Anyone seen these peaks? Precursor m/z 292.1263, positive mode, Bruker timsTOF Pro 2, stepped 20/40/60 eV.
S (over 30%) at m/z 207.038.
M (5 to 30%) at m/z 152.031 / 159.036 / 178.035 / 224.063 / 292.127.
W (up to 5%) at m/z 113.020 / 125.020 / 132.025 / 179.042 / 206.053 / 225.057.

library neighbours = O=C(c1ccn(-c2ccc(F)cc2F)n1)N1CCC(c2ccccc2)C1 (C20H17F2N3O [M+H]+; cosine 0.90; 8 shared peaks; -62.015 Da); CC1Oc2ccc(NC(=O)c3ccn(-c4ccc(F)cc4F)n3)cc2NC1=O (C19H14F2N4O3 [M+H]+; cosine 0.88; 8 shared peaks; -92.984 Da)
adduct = [M+H]+
formula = C15H15F2N3O
fragments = 224.063 C10H8F2N3O+, 207.038 C10H5F2N2O+, 179.042 C9H5F2N2+, 178.035 C9H4F2N2+
smiles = O=C(NC1CCCC1)c1ccn(-c2ccc(F)cc2F)n1
name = N-cyclopentyl-1-(2,4-difluorophenyl)-1H-pyrazole-3-carboxamide
